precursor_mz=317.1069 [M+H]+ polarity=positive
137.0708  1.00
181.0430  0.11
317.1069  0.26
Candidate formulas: C15H16N4O2S (+0.7 ppm), C15H13F5N2 (-0.8 ppm), C13H21N2O3PS (-4.5 ppm); 29 CHNOPSFCl formulas within 5 ppm
Q: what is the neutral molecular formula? C15H16N4O2S
Give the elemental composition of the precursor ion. C15H17N4O2S+
Annotated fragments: 181.0430 C8H9N2OS+, 137.0708 C7H9N2O+
Proposed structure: COc1ncc(Cn2cnc3sc(C)c(C)c3c2=O)c(C)n1
Instrument: Orbitrap ID-X
Energy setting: NCE 20
